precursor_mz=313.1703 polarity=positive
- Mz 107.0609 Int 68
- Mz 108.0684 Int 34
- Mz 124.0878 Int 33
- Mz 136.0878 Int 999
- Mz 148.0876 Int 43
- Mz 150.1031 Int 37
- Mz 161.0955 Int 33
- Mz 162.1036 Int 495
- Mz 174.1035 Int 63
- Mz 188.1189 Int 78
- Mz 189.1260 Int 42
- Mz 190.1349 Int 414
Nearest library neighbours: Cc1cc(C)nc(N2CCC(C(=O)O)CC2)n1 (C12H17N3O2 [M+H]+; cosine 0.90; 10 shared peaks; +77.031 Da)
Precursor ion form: [M+H]+
From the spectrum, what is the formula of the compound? C14H24N4O2S
Deduced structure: Cc1cc(C)nc(N2CCC(N(C)S(=O)(=O)CC)CC2)n1
Give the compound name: N-[1-(4,6-dimethylpyrimidin-2-yl)piperidin-4-yl]-N-methylethane-1-sulfonamide
Instrument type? Bruker timsTOF Pro 2
Which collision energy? 40 eV
Collision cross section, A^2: 166.5
